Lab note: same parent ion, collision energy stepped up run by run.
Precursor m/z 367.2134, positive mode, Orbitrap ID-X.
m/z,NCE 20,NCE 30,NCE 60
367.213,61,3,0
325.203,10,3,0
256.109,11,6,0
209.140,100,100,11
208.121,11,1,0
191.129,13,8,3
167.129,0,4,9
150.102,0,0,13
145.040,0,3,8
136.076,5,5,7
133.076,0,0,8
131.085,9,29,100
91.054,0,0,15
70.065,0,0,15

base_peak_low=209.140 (C10H17N4O+); base_peak_high=131.085 (C10H11+)
{"adduct": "[M+H]+", "formula": "C21H26N4O2", "smiles": "C1(c2[nH]ncc2NC(C)=O)CCCN(C(=O)C2CCCc3ccccc32)C1", "name": "N-{3-[1-(1,2,3,4-tetrahydronaphthalene-1-carbonyl)piperidin-3-yl]-1H-pyrazol-4-yl}acetamide"}
